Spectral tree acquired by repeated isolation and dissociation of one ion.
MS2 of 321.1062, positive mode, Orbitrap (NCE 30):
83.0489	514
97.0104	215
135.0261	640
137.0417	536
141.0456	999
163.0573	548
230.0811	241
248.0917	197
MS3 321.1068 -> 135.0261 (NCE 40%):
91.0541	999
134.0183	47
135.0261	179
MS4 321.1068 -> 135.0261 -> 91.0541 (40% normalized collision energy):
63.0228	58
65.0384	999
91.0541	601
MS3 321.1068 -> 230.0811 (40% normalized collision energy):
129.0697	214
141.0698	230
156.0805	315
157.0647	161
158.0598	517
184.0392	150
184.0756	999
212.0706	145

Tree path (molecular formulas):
C16H18FN2O2S+ -(C8H11FN2O2)-> C8H7S+ -(CS)-> C7H7+
adduct: [M+H]+
formula: C16H17FN2O2S
smiles: O=C(NC(c1cccs1)C1CCOCC1)c1cncc(F)c1
